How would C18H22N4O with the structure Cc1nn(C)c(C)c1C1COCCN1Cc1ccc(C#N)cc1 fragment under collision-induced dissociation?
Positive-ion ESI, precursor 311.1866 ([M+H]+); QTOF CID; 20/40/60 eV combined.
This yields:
strong (>30%): 116.050 [C8H6N+] 137.108 [C8H13N2+] 153.103 [C8H13N2O+] 159.092 [C10H11N2+] 311.187 [C18H23N4O+]
medium (5-30%): 89.040 [C7H5+] 109.077 [C6H9N2+] 123.093 [C7H11N2+] 124.100 [C7H12N2+] 152.095 [C8H12N2O+]
weak (<5%): 82.066 [C5H8N+] 130.066 [C9H8N+] 135.093 [C8H11N2+]
